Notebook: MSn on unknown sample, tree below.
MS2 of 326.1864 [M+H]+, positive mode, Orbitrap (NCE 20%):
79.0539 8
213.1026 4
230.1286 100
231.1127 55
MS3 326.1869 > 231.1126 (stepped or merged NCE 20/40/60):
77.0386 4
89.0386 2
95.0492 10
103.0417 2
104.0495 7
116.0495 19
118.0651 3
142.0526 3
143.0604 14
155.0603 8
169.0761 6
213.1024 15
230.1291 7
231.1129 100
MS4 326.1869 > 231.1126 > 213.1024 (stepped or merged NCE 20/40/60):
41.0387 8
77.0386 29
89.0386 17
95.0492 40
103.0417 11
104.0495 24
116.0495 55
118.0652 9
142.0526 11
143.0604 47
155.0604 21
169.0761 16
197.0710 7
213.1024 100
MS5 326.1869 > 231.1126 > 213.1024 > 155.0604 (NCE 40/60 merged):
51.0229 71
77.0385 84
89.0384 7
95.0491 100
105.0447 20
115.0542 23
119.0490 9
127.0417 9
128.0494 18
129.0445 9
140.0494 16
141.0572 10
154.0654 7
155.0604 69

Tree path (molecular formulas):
C19H24N3O2+ -(C6H9N)-> C13H15N2O2+ -(H2O)-> C13H13N2O+ -(C3H6O)-> C10H7N2+
Q: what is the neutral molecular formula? C19H23N3O2. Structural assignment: CC(C)c1cc(C(=O)NC2C=CC(CO)C2)nn1-c1ccccc1.
